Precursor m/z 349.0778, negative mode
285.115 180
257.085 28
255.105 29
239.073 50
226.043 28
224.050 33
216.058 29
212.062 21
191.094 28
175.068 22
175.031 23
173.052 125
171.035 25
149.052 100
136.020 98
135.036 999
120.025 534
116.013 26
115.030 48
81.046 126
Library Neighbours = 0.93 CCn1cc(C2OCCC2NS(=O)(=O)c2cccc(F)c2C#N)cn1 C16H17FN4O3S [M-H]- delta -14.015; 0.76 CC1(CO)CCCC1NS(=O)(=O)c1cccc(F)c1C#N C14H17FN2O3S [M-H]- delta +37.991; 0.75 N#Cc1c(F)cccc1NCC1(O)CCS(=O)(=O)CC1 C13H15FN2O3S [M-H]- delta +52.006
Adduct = [M-H]-
Formula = C15H15FN4O3S
Groups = nitrile; sulfonamide; benzene ring; pyrazole; aryl fluoride
Smiles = c1cc(F)c(C#N)c(S(=O)(=O)NC2CCOC2c2cnn(C)c2)c1
Instrument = Bruker timsTOF Pro 2
Collision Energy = 40 eV
Ccs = 245.2
